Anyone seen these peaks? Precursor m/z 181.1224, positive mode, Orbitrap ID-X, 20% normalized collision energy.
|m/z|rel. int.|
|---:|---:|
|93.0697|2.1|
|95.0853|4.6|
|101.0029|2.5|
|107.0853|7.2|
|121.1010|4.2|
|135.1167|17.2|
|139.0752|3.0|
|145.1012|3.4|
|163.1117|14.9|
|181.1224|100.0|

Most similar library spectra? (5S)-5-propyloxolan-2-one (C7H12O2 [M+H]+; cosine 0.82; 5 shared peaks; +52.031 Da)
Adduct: [M+H]+
Formula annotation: C11H16O2
Product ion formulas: 163.1117 C11H15O+; 135.1167 C10H15+; 121.1010 C9H13+; 107.0853 C8H11+; 95.0853 C7H11+
Neutral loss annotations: H2O (water) to 163.1117; CH2O2 (formic acid (or H2O + CO)) to 135.1167
NP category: Terpenoids / Apocarotenoids
Which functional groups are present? lactone
Give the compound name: Dihydroactinidiolide
Which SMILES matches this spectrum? CC1(C)CCCC2(C)OC(=O)C=C12
Organism(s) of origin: Nicotiana tabacum, Vitis vinifera, Centipeda minima and 3 more
